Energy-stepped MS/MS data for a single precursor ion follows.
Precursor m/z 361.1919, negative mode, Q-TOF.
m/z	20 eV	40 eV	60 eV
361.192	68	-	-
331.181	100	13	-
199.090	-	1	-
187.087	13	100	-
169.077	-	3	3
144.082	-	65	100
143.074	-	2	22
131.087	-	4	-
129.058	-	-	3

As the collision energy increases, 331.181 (C22H23N2O-) gives way to 144.082 (C10H10N-) as the dominant ion.
In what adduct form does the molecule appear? [M-H]-
Assign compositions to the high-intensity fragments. 331.181 C22H23N2O-; 187.087 C11H11N2O-; 144.082 C10H10N-; 143.074 C10H9N-
Molecular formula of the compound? C23H26N2O2
Connectivity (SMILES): Cc1cc(C)c2cc(C(=O)N3CCCC(CO)(c4ccccc4)C3)[nH]c2c1
